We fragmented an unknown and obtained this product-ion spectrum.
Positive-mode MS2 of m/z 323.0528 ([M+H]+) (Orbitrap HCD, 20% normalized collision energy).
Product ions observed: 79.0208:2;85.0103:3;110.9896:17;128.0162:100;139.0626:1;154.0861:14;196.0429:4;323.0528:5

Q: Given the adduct [M+H]+, what is the neutral mass? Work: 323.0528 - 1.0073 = 322.0455 Da.
Mass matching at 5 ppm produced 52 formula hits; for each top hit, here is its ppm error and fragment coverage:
C11H15FN2O4S2 -0.6 ppm, 100%
C14H14N2O3S2 +2.9 ppm, 100%
C10H13F2N4O2PS -3.0 ppm, 100%
Result: C14H14N2O3S2 (+2.9 ppm, RDBE 9). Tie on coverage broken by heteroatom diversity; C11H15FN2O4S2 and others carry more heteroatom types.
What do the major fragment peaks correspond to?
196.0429 C9H10NO2S+, loss of C5H5NOS
154.0861 C8H12NO2+, loss of C6H3NOS2
128.0162 C5H6NOS+, loss of C9H9NO2S
110.9896 C5H3OS+, loss of C9H12N2O2S
Formula C14H14N2O3S2 - structure COc1ccc(NC(=S)NC(=O)c2cccs2)cc1OC.
